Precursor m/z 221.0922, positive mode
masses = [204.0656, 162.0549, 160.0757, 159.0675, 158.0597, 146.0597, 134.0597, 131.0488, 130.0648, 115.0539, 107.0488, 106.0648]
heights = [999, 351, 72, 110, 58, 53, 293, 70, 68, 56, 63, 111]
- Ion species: [M+H]+
- Neutral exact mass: 220.0848
- Formula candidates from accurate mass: C11H12N2O3 (+0.6 ppm), C9H14F2N2S (+1.6 ppm), C6H13ClN6O (+4.5 ppm), C8H13FN2O4 (-4.6 ppm)
- what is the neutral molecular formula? C11H12N2O3
- Which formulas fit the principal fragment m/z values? 204.0656 C11H10NO3+; 134.0597 C8H8NO+; 106.0648 C7H8N+
- Compound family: Organoheterocyclic compounds > Indoles and derivatives > Tryptamines and derivatives
- NP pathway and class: Amino acids and Peptides > Small peptides > Aminoacids
- List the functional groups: carboxylic acid; phenol; primary amine; benzene ring; indole
- Translate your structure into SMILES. NC(Cc1c[nH]c2ccc(O)cc12)C(=O)O
- Which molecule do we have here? 5-hydroxy-L-tryptophan
- It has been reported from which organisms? Homo sapiens
- Which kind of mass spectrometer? Orbitrap ID-X
- Energy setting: stepped or merged NCE 15/20/60
